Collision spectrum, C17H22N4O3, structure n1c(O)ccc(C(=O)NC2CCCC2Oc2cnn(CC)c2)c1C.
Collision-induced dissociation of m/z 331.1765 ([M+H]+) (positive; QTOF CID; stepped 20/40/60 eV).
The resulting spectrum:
84.081 16
108.045 14
113.072 16
136.040 100
152.082 27
182.109 33
196.145 50
Collision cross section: 181.2
